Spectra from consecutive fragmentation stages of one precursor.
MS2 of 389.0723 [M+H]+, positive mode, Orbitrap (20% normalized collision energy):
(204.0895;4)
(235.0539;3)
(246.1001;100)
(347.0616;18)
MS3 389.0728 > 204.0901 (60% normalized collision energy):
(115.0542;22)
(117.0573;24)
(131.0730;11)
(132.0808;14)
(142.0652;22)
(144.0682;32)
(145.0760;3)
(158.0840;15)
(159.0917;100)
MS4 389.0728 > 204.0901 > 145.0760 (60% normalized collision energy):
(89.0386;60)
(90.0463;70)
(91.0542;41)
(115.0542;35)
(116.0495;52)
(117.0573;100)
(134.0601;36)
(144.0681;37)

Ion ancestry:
C19H18ClN2O3S+ -(C8H6ClOS)-> C11H12N2O2+
{"formula": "C19H17ClN2O3S", "smiles": "CC(=O)Nc1cccc2c1c(Sc1ccc(Cl)cc1)c(C)n2CC(=O)O"}
